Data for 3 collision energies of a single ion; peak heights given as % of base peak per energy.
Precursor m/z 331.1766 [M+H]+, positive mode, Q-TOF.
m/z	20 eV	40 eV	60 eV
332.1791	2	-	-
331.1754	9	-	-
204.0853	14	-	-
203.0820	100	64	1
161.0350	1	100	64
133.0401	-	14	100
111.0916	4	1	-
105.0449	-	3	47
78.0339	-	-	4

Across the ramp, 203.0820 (C11H11N2O2+) is the base peak at the low end and 133.0401 (C7H5N2O+) at the high end.
Major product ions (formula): 203.0820 C11H11N2O2+, 161.0350 C8H5N2O2+, 133.0401 C7H5N2O+, 105.0449 C6H5N2+
Formula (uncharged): C17H22N4O3
SMILES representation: CC(C)n1c(=O)[nH]c2ccc(C(=O)NC3CCC(C(N)=O)C3)cc21
